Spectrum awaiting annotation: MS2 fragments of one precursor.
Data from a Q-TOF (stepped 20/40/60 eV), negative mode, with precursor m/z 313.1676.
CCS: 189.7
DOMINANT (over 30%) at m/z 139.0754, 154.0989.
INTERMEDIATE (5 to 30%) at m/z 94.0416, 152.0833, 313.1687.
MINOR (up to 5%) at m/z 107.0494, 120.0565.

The [M-H]- assignment implies a neutral mass of 313.1676 + 1.0073 = 314.1749 Da.
Of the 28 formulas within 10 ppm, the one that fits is C17H22N4O2 (+1.9 ppm, RDBE 9).
The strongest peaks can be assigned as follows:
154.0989 C7H12N3O-, loss of C10H9NO
152.0833 C7H10N3O-, loss of C10H11NO
94.0416 C4H4N3-, loss of C13H17NO2
Fragment-to-structure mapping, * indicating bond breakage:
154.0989 *Nc1cc(CCOC)nn1C
152.0833 *Nc1cc(CCOC)nn1C
94.0416 *Nc1cc(*)nn1C
Correct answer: COCCc1cc(NC(=O)NC2Cc3ccccc3C2)n(C)n1 with formula C17H22N4O2
